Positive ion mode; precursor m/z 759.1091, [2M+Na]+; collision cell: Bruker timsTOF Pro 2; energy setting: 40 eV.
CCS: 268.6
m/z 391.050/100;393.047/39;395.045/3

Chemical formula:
C16H17ClN2O4S
